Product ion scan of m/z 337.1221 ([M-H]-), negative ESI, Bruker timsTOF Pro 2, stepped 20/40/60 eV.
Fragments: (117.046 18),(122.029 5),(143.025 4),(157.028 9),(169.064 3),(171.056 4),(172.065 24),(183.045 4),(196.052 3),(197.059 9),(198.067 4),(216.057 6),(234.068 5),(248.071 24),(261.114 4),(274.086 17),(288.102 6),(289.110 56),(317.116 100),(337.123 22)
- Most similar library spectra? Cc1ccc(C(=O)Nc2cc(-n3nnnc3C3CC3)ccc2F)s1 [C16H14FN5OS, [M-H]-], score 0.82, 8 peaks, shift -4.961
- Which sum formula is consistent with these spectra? C17H15FN6O
- Identify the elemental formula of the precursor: C17H14FN6O-
- Can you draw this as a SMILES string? Cc1ccc(C(=O)Nc2cc(-n3nnnc3C3CC3)ccc2F)cn1
